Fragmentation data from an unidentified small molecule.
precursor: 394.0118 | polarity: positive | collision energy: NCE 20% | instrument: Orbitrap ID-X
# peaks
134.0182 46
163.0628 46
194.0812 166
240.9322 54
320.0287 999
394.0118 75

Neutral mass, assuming [M+H]+: 394.0118 - 1.0073 = 393.0045 Da.
The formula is C17H16BrNO3S (+2.8 ppm, RDBE 10).
Fragment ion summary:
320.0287 C15H15BrNO2+, loss of C2H2OS
240.9322 C9H6BrOS+, loss of C8H11NO2
194.0812 C10H12NO3+, loss of C7H5BrS
163.0628 C9H9NO2+, loss of C8H8BrOS
134.0182 C8H6S+, loss of C9H11BrNO3
Bond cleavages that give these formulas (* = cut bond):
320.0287 *C(c1cccc(Br)c1)N(*)c1ccc(OC)cc1OC
240.9322 *C(=O)CSC(*)c1cccc(Br)c1
194.0812 *CC(=O)N(*)c1ccc(OC)cc1OC
Compound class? Benzene and substituted derivatives / Methoxybenzenes
ID: c1ccc(C2SCC(=O)N2c2ccc(OC)cc2OC)cc1Br  FORMULA: C17H16BrNO3S
